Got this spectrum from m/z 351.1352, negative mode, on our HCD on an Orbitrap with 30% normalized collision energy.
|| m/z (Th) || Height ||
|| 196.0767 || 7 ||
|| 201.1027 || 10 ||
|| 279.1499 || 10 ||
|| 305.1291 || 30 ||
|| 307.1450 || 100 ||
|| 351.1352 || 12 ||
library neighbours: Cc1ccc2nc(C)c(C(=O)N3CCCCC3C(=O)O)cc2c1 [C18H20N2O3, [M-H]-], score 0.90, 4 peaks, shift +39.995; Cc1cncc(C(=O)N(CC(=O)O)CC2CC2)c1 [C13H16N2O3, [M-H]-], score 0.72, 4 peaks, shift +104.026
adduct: [M-H]-
formula: C20H20N2O4
smiles: O=C(O)c1cccc(C(=O)Nc2cccc(C(=O)N3CCCCC3)c2)c1
